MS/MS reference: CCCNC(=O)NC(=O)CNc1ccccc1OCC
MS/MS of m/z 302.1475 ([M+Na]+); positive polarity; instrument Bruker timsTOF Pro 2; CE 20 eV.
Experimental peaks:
172.0740:12 <C9H11NNaO+>
217.0920:7
243.0738:100 <C11H12N2NaO3+>
244.0828:3
302.1445:20 <C14H21N3NaO3+>
